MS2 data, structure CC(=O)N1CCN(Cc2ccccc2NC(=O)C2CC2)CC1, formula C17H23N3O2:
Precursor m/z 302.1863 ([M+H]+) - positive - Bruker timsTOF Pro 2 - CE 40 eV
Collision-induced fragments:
strong (>30%): 106.065 [C7H8N+] 132.045 [C8H6NO+] 174.092 [C11H12NO+]
medium (5-30%): 128.050 [C9H6N+] 146.061 [C9H8NO+] 146.097 [C10H12N+]
weak (<5%): 69.034 [C4H5O+] 87.092 [C4H11N2+] 118.066 [C8H8N+] 131.073 [C9H9N+] 132.081 [C9H10N+] 156.081 [C11H10N+]
